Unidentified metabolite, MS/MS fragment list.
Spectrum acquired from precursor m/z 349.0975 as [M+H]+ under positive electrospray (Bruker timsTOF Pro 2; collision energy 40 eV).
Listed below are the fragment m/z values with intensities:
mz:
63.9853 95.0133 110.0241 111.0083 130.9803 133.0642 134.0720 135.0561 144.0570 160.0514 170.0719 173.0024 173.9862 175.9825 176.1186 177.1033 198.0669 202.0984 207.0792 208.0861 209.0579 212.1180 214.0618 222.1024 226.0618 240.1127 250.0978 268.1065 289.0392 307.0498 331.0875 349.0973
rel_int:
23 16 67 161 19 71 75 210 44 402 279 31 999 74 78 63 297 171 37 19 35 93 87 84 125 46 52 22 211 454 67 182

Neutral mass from [M+H]+: 349.0975 - 1.0073 = 348.0902 Da.
Even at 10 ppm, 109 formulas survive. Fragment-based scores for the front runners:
C15H14ClFN6O +0.2 ppm, 89%
C15H22ClO5P +2.5 ppm, 96%
C15H16N4O4S +2.9 ppm, 100%
Peak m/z 110.0241 is consistent with C5H4NO2+, a subformula of C15H16N4O4S but not of C15H22ClO5P.
The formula C15H16N4O4S best accounts for the observed fragments, at +2.9 ppm and RDBE 10.
Can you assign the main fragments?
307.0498 C12H11N4O4S+, loss of propene (C3H6)
198.0669 C11H8N3O+, loss of C4H9NO3S
173.9862 C5H4NO4S+, loss of C10H13N3
170.0719 C10H8N3+, loss of C5H9NO4S
160.0514 C8H6N3O+, loss of C7H11NO3S
Assign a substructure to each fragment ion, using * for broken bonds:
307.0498 *n1c(NC(=O)c2ccc(S(N)(=O)=O)o2)nc2ccccc21
173.9862 *C(=O)c1ccc(S(N)(=O)=O)o1
160.0514 *C(=O)Nc1nc2ccccc2n1*
The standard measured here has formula C15H16N4O4S and structure CCCn1c(NC(=O)c2ccc(S(N)(=O)=O)o2)nc2ccccc21.
Caveat: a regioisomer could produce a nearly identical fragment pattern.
